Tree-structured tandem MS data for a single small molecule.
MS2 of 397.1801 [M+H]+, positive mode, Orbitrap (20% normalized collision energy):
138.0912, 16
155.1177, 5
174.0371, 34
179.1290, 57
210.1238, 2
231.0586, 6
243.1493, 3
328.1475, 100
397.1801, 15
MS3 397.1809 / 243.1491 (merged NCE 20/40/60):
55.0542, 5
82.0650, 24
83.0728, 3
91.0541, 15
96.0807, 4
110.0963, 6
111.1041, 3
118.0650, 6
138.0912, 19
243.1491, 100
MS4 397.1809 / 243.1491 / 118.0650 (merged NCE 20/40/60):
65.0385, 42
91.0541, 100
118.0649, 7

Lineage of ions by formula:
C20H25N6OS+, minus C5H6N4S gives C15H19N2O+, minus C7H11NO gives C8H8N+
Q: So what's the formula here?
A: C20H24N6OS
Q: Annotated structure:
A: O=C(CN1CCC(Cn2ccnn2)CC1)NC(c1ccccc1)c1nccs1
